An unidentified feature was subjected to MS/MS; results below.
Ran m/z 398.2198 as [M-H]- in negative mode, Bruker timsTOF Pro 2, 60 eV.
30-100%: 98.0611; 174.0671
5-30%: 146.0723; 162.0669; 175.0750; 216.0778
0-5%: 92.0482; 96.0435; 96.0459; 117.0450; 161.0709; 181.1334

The [M-H]- assignment implies a neutral mass of 398.2198 + 1.0073 = 399.2271 Da.
55 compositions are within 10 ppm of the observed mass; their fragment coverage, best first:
C21H29N5O3 +0.1 ppm, 100%
C15H30N9O2P +2.7 ppm, 100%
C16H30ClN9O +2.2 ppm, 99%
Candidate C21H29N5O3 preferred (+0.1 ppm, RDBE 10); candidates such as C15H30N9O2P achieve the same coverage only with more heteroatom kinds.
Observed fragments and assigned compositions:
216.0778 C11H10N3O2-, loss of C10H18N2O
181.1334 C10H17N2O-, loss of C11H11N3O2
174.0671 C9H8N3O-, loss of C12H20N2O2
162.0669 C8H8N3O-, loss of C13H20N2O2
146.0723 C8H8N3-, loss of C13H20N2O3
98.0611 C5H8NO-, loss of C16H20N4O2
96.0459 C5H6NO-, loss of C16H22N4O2
The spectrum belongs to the C21H29N5O3 compound Cc1nc2cc(O)nn2c(C)c1CCC(=O)N1CCCC(N2CCCCC2=O)C1.
